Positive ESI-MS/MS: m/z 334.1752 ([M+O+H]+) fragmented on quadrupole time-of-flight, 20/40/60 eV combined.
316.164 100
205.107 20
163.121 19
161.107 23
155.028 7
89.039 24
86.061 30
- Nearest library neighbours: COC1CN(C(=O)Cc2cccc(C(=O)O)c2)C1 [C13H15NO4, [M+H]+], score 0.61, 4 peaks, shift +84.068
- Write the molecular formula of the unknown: C17H23N3O3
- Can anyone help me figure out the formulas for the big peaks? 316.164 C17H22N3O3+, 163.121 C10H15N2+, 161.107 C10H13N2+, 89.039 C7H5+, 86.061 C4H8NO+
- Which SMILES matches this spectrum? CC(=O)N1CCOC(C(=O)N2CCC(c3ccccn3)CC2)C1
